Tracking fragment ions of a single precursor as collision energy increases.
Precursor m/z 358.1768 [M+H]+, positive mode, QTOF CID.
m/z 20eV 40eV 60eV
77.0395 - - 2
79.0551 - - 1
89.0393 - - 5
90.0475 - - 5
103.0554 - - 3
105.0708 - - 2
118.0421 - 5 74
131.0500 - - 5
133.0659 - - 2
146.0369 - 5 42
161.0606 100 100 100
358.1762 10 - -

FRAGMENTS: 161.0606 C10H9O2+
FORMULA: C19H23N3O4
SMILES: COc1ccc2oc(CN3CCCC(O)(Cc4nc(C)no4)C3)cc2c1
